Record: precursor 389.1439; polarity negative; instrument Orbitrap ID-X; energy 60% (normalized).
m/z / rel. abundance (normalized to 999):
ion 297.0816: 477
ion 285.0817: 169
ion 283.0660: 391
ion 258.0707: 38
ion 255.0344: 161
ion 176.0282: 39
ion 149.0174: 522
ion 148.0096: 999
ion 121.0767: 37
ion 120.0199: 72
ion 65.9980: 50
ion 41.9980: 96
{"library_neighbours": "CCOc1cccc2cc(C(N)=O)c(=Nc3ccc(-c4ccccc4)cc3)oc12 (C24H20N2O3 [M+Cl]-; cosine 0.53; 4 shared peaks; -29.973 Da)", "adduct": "[M-H]-", "neutral_mass": "390.1514", "candidate_formulas": "C13H26Cl2F2N6O (-0.4 ppm), C22H22N4OS (-0.7 ppm), C24H23ClN2O (+3.3 ppm), C17H26O10 (-3.6 ppm), C13H22F4N4O5 (-3.7 ppm); 62 CHNOPSFCl formulas within 5 ppm", "formula": "C22H22N4OS", "fragments": "297.0816 C15H13N4OS-, 285.0817 C14H13N4OS-, 283.0660 C14H11N4OS-, 255.0344 C12H7N4OS-, 41.9980 CNO-", "neutral_losses": "C7H8 (toluene) to 297.0816", "smiles": "CCCc1[nH]n(-c2nc3ccccc3s2)c(=O)c1C=NCCc1ccccc1"}
